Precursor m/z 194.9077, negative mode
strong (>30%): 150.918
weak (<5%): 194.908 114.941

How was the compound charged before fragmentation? [M-H]-. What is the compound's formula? C5H2Cl2O2S. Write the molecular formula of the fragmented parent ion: C5HCl2O2S-. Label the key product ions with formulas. 150.918 C4HCl2S-. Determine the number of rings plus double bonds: 4. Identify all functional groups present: carboxylic acid; thiophene; aryl chloride. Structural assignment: O=C(O)c1cc(Cl)c(Cl)s1. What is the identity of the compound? 4,5-dichlorothiophene-2-carboxylic acid. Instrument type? Orbitrap ID-X. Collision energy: 15% (normalized).
